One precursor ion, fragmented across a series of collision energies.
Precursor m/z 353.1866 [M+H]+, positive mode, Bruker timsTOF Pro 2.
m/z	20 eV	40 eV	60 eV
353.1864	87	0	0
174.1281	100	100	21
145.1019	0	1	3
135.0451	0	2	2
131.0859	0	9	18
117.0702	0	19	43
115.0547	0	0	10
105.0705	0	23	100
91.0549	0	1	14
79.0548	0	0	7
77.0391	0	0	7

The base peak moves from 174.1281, C12H16N+, at the lowest energy to 105.0705, C8H9+, at the highest.
Question: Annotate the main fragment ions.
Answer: 174.1281 C12H16N+, 131.0859 C10H11+, 117.0702 C9H9+, 115.0547 C9H7+, 105.0705 C8H9+, 91.0549 C7H7+
Question: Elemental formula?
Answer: C21H24N2O3
Question: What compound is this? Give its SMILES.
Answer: CC(C(=O)NCc1ccc(C(=O)O)cc1)N1CCCc2ccccc2C1
